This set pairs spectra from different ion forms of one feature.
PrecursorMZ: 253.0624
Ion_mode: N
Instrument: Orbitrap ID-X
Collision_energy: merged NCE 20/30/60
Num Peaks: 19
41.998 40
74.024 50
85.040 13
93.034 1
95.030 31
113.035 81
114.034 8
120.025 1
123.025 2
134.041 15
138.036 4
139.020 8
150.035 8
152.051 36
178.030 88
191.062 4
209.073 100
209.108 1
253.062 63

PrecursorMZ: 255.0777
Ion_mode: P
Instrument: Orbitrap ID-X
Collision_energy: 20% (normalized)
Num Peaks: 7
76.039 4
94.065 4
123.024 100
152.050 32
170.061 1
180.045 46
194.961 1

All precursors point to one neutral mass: 254.0697 from 253.0624 as [M-H]-, 254.0704 from 255.0777 as [M+H]+.
What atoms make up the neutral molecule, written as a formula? C11H11FN2O4. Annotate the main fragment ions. from the [M-H]- precursor, 209.073 C10H10FN2O2-; 178.030 C9H5FNO2-; 113.035 C4H5N2O2-; 74.024 C2H4NO2-; 41.998 CNO-. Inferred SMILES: O=C(O)CNC(=O)CNC(=O)c1ccc(F)cc1.
